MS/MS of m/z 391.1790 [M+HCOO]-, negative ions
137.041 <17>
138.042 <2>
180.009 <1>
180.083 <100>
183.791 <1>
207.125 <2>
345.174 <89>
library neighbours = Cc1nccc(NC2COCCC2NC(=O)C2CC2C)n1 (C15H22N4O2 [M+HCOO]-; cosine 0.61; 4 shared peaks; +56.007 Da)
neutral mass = 346.1805
formula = C18H23FN4O2
smiles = Cc1nn(C)cc1C(C)NC(=O)N1CCOC(c2cccc(F)c2)C1
name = N-[1-(1,3-dimethyl-1H-pyrazol-4-yl)ethyl]-2-(3-fluorophenyl)morpholine-4-carboxamide
instrument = Bruker timsTOF Pro 2
collision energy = 20 eV
ccs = 195.4
